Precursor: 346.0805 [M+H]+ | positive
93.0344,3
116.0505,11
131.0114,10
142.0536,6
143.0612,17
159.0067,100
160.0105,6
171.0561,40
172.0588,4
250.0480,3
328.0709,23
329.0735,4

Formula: C17H10F3N3O2
Groups: amide, benzene ring, aryl fluoride
Smiles: O=C(Nc1cccc(Oc2cccnn2)c1)c1cc(F)c(F)c(F)c1
Instrument: Bruker timsTOF Pro 2
Collision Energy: 40 eV
Ccs: 178.3
